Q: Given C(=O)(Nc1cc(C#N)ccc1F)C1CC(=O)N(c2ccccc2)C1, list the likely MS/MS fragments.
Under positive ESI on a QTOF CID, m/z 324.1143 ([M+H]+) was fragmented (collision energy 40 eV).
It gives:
strong (>30%): 106.066
medium (5-30%): 77.039 79.054
weak (<5%): 132.081 160.076
